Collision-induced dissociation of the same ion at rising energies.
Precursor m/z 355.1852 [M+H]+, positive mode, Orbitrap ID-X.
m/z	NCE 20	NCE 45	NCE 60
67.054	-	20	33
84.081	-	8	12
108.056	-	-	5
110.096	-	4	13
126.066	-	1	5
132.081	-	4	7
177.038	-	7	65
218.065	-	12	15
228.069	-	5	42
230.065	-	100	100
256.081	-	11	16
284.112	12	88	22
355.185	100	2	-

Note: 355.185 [C16H22F3N6+] is the top peak at low CE, replaced by 230.065 [C8H7F3N5+] once the energy is high.
Q: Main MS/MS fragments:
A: 284.112 C12H13F3N5+, 256.081 C10H9F3N5+, 230.065 C8H7F3N5+, 218.065 C7H7F3N5+, 110.096 C7H12N+, 84.081 C5H10N+, 67.054 C5H7+
Q: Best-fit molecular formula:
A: C16H21F3N6
Q: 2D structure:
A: Cc1cc(N2CCCC(N3CCCC3)C2)n2nc(C(F)(F)F)nc2n1
